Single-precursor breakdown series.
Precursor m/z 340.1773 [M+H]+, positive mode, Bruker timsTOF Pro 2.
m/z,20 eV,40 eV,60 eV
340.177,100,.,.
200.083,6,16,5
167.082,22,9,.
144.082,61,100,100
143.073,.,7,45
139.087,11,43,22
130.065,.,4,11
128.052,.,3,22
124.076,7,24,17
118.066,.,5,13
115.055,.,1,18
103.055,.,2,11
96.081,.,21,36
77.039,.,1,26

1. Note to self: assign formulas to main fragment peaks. 200.083 C11H10N3O+, 167.082 C8H11N2O2+, 139.087 C7H11N2O+, 130.065 C9H8N+, 128.052 C9H6N+, 124.076 C7H10NO+, 118.066 C8H8N+, 96.081 C6H10N+
2. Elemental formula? C18H21N5O2
3. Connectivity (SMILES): c1ccc(-n2nnc(CC(=O)N3CCCC4C(=O)NCC43)c2C)cc1
4. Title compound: (4aR,7aS)-1-[2-(5-methyl-1-phenyl-1H-1,2,3-triazol-4-yl)acetyl]-octahydro-1H-pyrrolo[3,4-b]pyridin-5-one
